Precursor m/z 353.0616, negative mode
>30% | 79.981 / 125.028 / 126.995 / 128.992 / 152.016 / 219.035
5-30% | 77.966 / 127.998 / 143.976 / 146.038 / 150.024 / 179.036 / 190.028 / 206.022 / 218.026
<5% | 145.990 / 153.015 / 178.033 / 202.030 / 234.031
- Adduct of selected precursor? [M-H]-
- What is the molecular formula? C15H15FN2O5S
- Product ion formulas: 218.026 C11H5FNO3-, 152.016 C7H3FNO2-, 143.976 C4H2NO3S-, 79.981 H2NO2S-, 77.966 NO2S-
- Structure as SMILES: S(N)(=O)(=O)c1cc(C(=O)Nc2cc(F)ccc2OCC2CC2)co1
- Which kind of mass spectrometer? Bruker timsTOF Pro 2
- Collision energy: 40 eV
- Collision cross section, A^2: 186.3
